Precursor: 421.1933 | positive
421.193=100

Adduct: [M+Na]+
Candidate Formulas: C18H25F3N6O (-0.3 ppm), C19H33ClF2O4 (+1.3 ppm), C14H27N10O2P (-3.8 ppm); 42 CHNOPSFCl formulas within 5 ppm
Formula: C18H25F3N6O
Instrument: Orbitrap ID-X
Collision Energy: merged NCE 20/45/60
